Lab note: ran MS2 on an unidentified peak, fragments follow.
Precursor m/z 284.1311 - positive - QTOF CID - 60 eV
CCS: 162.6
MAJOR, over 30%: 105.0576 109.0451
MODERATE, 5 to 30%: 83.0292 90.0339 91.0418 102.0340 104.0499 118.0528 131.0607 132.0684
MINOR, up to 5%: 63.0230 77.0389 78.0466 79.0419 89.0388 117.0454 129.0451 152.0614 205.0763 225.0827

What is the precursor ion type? [M+H]+. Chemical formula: C15H14FN5. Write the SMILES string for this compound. Cn1nnnc1-c1cccc(NCc2ccccc2F)c1. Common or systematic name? N-[(2-fluorophenyl)methyl]-3-(1-methyl-1H-1,2,3,4-tetrazol-5-yl)aniline.
